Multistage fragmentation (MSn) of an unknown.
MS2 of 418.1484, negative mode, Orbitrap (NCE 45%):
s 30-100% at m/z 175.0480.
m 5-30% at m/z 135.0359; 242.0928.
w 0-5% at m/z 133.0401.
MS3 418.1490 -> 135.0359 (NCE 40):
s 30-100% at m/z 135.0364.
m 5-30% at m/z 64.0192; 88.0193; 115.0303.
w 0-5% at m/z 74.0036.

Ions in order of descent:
C20H19F3N5O2- -(C13H15F2N3O2)-> C7H4FN2-
ADDUCT	[M-H]-
FORMULA	C20H20F3N5O2
SMILES	CN(c1ncccc1C(F)(F)F)C1CCCN(C(=O)c2cc(-c3ccco3)[nH]n2)C1
